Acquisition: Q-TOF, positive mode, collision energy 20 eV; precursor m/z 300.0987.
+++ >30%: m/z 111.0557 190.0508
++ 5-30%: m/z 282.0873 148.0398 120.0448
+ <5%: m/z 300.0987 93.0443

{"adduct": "[M+H]+", "formula": "C15H13N3O4", "name": "N-(2-hydroxypyridin-3-yl)-2-(3-oxo-3,4-dihydro-2H-1,4-benzoxazin-2-yl)acetamide", "smiles": "O=C(CC1Oc2ccccc2NC1=O)Nc1cccnc1O"}
